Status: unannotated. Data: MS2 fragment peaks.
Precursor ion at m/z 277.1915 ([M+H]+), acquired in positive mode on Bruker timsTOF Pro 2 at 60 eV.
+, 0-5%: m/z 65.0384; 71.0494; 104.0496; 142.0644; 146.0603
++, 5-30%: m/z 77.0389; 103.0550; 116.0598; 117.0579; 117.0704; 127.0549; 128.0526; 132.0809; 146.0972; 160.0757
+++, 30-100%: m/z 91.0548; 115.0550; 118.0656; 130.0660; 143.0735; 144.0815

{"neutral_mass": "276.1838", "precursor_ion": "C16H25N2O2+", "fragments": "144.0815 C10H10N+; 143.0735 C10H9N+; 130.0660 C9H8N+; 115.0550 C9H7+; 91.0548 C7H7+", "diagnostic_ions": "91.0548 = benzyl/tropylium; 77.0389 = phenyl", "formula": "C16H24N2O2", "rdbe": "6", "groups": "amide, methoxy, aniline nitrogen, benzene ring", "smiles": "CCN(CC)C(=O)CN1CC(OC)Cc2ccccc21"}
